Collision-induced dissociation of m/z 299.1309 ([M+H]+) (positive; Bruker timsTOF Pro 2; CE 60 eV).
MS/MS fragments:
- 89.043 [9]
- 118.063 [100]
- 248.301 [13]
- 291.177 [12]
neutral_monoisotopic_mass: 298.1230. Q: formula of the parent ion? C16H16FN4O+. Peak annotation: 118.063 C8H8N+. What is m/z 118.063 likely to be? C8H8N+. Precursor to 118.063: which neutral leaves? C8H8FN3O. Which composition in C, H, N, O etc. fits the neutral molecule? C16H15FN4O. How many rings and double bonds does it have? 11. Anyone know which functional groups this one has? amide, nitrile, benzene ring, pyrazole, aryl fluoride. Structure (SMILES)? C1CCC(n2ccc(C(=O)Nc3ccc(F)c(C#N)c3)n2)C1.
